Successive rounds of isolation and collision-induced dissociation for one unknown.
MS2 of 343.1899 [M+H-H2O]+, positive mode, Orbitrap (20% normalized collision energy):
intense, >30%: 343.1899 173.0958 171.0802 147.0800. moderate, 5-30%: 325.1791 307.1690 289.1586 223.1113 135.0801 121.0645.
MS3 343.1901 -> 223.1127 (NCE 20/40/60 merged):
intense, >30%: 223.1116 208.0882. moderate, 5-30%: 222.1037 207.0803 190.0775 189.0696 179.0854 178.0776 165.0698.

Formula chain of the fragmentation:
C21H27O4+ -(C5H12O3)-> C16H15O+
FORMULA	C21H28O5
SMILES	CC12C=CC(=O)C=C1CCC1C2C(O)CC2(C)C1CCC2(O)C(=O)CO
NAME	prednisolone
